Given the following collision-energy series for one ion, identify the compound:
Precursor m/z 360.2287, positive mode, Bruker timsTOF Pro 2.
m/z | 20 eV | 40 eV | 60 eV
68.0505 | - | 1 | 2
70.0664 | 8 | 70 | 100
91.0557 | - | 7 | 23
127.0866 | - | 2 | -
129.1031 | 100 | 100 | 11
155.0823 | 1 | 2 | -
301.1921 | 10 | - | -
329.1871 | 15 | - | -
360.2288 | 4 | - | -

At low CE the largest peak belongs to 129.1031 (C6H13N2O+); by high CE, 70.0664 (C4H8N+) is largest.
Name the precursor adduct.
[M+H]+
What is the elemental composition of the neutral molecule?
C20H29N3O3
Structure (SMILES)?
CNC(=O)C1CCCN1C(=O)NC1CC(OCc2ccccc2)C1(C)C
What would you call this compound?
N1-[3-(benzyloxy)-2,2-dimethylcyclobutyl]-N2-methylpyrrolidine-1,2-dicarboxamide
